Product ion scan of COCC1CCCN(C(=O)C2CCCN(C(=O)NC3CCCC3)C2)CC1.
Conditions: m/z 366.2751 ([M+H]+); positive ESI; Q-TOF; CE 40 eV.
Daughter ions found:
Product m/z	RelativeIntensity [%]	ion
84.081	32	C5H10N+
88.040	3
95.086	8	C7H11+
96.083	4	C6H10N+
102.055	33
110.097	13	C7H12N+
112.076	20	C6H10NO+
112.113	19	C7H14N+
128.071	4	C6H10NO2+
138.092	35	C8H12NO+
142.123	6	C8H16NO+
144.139	53	C8H18NO+
155.082	13	C7H11N2O2+
156.139	34	C9H18NO+
170.118	100	C9H16NO2+
223.145	7	C12H19N2O2+
226.181	22	C13H24NO2+
253.191	6	C14H25N2O2+
255.207	61	C14H27N2O2+
281.186	81	C15H25N2O3+
Collision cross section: 197.6
